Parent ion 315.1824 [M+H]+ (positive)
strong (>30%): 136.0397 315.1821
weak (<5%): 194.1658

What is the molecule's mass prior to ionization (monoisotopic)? 314.1743
Candidate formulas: C17H22N4O2 (+2.7 ppm), C16H27ClN2O2 (-3.1 ppm), C12H23ClN8 (+5.4 ppm), C10H19FN10O (+7.6 ppm); 27 CHNOPSFCl formulas within 10 ppm
What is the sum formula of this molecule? C17H22N4O2
Unsaturation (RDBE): 9
Deduced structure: O=C(c1cccnc1OC)N1CCC(c2cnn(CC)c2)CC1
Exam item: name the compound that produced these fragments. 3-[4-(1-ethyl-1H-pyrazol-4-yl)piperidine-1-carbonyl]-2-methoxypyridine
Instrument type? Bruker timsTOF Pro 2
Energy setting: 20 eV
